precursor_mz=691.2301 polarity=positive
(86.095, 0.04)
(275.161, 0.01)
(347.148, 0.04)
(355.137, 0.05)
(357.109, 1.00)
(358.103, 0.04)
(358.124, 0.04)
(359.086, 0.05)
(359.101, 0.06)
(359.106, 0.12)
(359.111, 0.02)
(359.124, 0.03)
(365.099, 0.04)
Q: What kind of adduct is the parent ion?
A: [2M+Na]+
Q: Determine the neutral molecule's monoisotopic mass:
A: 334.1197
Q: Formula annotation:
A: C16H19ClN4O2
Q: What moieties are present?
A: lactam, methoxy, tertiary amine, benzene ring, piperazine, pyrazole, aryl chloride
Q: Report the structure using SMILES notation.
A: COc1cccc(Cl)c1CN1CCN(c2cnn(C)c2)C(=O)C1
Q: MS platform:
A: Bruker timsTOF Pro 2
Q: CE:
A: stepped 20/40/60 eV
Q: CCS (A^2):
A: 263.7
